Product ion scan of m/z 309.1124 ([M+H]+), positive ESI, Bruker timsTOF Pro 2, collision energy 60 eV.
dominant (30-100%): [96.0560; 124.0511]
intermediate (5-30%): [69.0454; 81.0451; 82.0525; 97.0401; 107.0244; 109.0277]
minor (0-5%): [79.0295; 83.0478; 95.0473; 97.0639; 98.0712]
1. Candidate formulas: C14H19F3O2S (-2.1 ppm), C10H10F2N10 (-2.2 ppm), C14H17ClN4O2 (+3.6 ppm), C12H18F6S (+5.8 ppm); 52 CHNOPSFCl formulas within 10 ppm
2. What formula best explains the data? C14H17ClN4O2
3. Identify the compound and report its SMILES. CC(CNC(=O)Nc1cnn(C)c1)Oc1ccccc1Cl
